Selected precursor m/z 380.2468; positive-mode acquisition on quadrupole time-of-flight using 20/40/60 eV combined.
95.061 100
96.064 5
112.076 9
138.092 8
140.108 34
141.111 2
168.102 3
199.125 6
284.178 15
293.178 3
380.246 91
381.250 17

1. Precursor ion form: [M+H]+
2. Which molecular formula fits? C19H30FN5O2
3. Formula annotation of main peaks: 284.178 C14H23FN3O2+; 199.125 C10H16FN2O+; 140.108 C8H14NO+; 112.076 C6H10NO+; 95.061 C5H7N2+
4. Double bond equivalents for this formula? 7
5. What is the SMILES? Cn1cc(CN2CC(F)CC2CNC(=O)C2(N3CCOCC3)CCC2)cn1
